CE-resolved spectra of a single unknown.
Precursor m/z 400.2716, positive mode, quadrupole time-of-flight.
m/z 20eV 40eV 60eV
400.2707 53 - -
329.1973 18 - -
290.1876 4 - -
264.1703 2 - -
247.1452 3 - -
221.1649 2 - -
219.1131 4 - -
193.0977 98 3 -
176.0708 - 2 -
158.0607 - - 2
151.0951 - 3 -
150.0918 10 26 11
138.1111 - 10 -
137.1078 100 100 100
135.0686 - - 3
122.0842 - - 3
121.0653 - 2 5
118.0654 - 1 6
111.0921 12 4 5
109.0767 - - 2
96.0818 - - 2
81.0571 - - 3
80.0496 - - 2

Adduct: [M+H]+
Fragments: 329.1973 C18H25N4O2+; 193.0977 C10H13N2O2+; 150.0918 C9H12NO+; 137.1078 C8H13N2+; 111.0921 C6H11N2+
Formula: C22H33N5O2
Smiles: COc1ccc(C(CNC(=O)NC(C)c2c(C)nn(C)c2C)N2CCCC2)cc1
